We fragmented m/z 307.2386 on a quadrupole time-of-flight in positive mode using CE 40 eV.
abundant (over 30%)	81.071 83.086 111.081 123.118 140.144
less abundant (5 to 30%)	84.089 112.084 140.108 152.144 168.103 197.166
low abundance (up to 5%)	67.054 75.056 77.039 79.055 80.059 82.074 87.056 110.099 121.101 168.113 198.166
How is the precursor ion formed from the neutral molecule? [M+H-H2O]+
Formula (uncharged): C18H32N2O3
Which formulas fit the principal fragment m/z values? 111.081 C7H11O+; 83.086 C6H11+; 81.071 C6H9+
RDB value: 4
Structure, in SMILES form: CC(O)(CNC(=O)CNC(=O)CC1CCCC1)C1CCCCC1
